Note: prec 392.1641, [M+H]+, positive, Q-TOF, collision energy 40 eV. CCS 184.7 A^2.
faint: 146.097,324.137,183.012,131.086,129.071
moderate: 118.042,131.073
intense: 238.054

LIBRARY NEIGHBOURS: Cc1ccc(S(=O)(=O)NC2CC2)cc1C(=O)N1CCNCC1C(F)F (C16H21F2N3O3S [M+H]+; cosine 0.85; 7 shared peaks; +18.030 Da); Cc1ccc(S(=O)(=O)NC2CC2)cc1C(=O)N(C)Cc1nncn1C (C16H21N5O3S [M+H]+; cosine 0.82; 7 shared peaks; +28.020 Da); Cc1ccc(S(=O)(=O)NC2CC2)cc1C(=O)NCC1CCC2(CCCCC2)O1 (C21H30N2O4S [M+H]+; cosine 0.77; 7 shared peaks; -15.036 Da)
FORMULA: C19H25N3O4S
FRAGMENTS: 324.137 C15H22N3O3S+; 238.054 C11H12NO3S+; 146.097 C10H12N+; 131.073 C9H9N+
SMILES: Cc1ccc(S(=O)(=O)NC2CC2)cc1C(=O)N1CCN(C(=O)C2CC2)CC1
NAME: 3-(4-cyclopropanecarbonylpiperazine-1-carbonyl)-N-cyclopropyl-4-methylbenzene-1-sulfonamide
